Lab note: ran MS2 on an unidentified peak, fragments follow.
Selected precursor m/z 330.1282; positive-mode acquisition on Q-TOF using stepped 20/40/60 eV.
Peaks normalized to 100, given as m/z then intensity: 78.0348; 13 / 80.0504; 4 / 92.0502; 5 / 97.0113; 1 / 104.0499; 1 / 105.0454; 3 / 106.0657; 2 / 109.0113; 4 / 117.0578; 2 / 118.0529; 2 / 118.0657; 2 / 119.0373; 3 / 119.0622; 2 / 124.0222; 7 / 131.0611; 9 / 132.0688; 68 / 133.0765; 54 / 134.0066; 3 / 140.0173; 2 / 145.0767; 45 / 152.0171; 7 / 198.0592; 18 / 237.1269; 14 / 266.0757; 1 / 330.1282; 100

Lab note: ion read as [M+H]+, so M = 330.1282 - 1.0073 = 329.1209 Da.
52 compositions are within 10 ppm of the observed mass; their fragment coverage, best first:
C17H19N3O2S +3.4 ppm, 93%
C12H17F2N7S -7.6 ppm, 89%
C14H20FN3O3S -0.1 ppm, 88%
C14H23N3O2S2 -6.8 ppm, 87%
Selected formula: C17H19N3O2S (error +3.4 ppm, RDBE 10).
Breaking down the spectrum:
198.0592 C9H12NO2S+, loss of C8H8N2
152.0171 C7H6NOS+, loss of C10H14N2O
145.0767 C9H9N2+, loss of C8H11NO2S
133.0765 C8H9N2+, loss of C9H11NO2S
132.0688 C8H8N2+, loss of C9H12NO2S
131.0611 C8H7N2+, loss of C9H13NO2S
124.0222 C6H6NS+, loss of C11H14N2O2
109.0113 C6H5S+, loss of C11H15N3O2
92.0502 C6H6N+, loss of C11H14N2O2S
Best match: CCS(=O)(=O)c1ccccc1NCCc1cn2ccccc2n1 [C17H19N3O2S]
